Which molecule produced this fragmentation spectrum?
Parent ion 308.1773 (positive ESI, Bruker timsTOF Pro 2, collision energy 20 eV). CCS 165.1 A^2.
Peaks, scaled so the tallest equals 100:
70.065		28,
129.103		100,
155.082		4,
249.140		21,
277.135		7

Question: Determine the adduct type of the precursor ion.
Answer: [M+H]+
Question: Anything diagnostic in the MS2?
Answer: 70.065 = pyrrolinium (proline/pyrrolidine immonium)
Question: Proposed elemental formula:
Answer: C16H22FN3O2
Question: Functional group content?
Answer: amide, urea, benzene ring, pyrrolidine, aryl fluoride
Question: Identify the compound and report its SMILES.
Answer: CNC(=O)C1CCCN1C(=O)NCCCc1cccc(F)c1
Question: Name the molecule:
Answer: N1-[3-(3-fluorophenyl)propyl]-N2-methylpyrrolidine-1,2-dicarboxamide
